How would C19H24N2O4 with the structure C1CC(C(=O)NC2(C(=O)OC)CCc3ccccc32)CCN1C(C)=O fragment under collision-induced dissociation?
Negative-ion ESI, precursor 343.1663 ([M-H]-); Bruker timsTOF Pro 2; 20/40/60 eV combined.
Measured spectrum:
343.1679  1.00 <C19H23N2O4->, 283.1456  0.82 <C17H19N2O2->, 241.1349  0.57 <C15H17N2O->, 267.1517  0.55 <C17H19N2O->, 196.1134  0.31 <C14H14N->, 284.1532  0.27 <C17H20N2O2->, 130.0658  0.18 <C9H8N->, 311.1399  0.10 <C18H19N2O3->
Collision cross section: 197.2
